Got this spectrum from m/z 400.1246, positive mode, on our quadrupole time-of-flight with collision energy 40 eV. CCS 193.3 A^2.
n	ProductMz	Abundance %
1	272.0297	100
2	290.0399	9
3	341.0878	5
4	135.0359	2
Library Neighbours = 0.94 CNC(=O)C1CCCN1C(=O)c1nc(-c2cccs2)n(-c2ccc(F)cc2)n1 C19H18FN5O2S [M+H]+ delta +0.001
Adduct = [M+H]+
Neutral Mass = 399.1165
Formula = C19H18FN5O2S
Smiles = c1(-c2nc(C(=O)N3CCCC3C(=O)NC)nn2-c2cccc(F)c2)cccs1
